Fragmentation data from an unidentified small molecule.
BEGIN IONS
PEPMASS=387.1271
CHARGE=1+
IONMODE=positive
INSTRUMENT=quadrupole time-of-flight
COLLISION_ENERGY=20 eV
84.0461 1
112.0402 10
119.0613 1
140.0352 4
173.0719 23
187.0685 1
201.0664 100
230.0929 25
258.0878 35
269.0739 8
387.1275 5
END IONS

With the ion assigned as [M+H]+, the free molecule has mass 387.1271 - 1.0073 = 386.1198.
Taking C19H16F2N4O3 from the 147 candidates at 10 ppm (+2.0 ppm error, RDBE 13).
Proposed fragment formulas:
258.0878 C13H12N3O3+, loss of C6H5F2N
230.0929 C12H12N3O2+, loss of C7H5F2NO
201.0664 C11H9N2O2+, loss of C8H8F2N2O
Output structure O=C(CCc1nc(-c2ccccc2)no1)NCC(=O)Nc1ccc(F)c(F)c1, formula C19H16F2N4O3.
